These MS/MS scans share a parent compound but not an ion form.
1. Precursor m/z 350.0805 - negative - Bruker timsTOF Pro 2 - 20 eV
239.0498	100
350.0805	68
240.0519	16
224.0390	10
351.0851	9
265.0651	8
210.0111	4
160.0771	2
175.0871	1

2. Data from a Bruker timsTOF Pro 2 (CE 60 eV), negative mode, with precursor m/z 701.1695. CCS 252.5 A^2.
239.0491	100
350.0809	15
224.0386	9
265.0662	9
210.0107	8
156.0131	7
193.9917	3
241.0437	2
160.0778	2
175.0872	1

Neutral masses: 351.0878 from 350.0805 as [M-H]-, 351.0884 from 701.1695 as [2M-H]-.
Determine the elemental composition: C15H17N3O5S
What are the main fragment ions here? from the [2M-H]- precursor, 239.0491 C10H11N2O3S-, 224.0386 C10H10NO3S-, 193.9917 C8H4NO3S-, 156.0131 C6H6NO2S-
Annotated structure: CN1C(=O)CC(NS(=O)(=O)c2cccc(C(=O)NC3CC3)c2)C1=O
